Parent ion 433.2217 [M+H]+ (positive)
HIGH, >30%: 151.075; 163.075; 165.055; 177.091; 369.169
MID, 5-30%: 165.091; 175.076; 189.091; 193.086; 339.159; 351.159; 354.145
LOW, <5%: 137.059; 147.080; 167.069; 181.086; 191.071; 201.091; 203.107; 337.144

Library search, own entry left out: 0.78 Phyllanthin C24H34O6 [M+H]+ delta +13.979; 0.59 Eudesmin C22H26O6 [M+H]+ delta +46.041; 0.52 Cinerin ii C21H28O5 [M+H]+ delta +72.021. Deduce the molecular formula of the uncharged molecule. C24H32O7. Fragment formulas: 369.169 C22H25O5+, 339.159 C21H23O4+, 177.091 C11H13O2+, 175.076 C11H11O2+, 165.091 C10H13O2+, 165.055 C9H9O3+, 163.075 C10H11O2+, 151.075 C9H11O2+. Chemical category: Dibenzylbutane lignans. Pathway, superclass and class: Shikimates and Phenylpropanoids / Lignans. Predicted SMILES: COCC(Cc1ccc(OC)c(OC)c1)C(COC)Cc1cc(OC)c2c(c1)OCO2. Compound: Niranthin. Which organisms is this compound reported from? Phyllanthus niruri, Phyllanthus urinaria and others. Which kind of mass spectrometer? Orbitrap ID-X. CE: 20% (normalized).
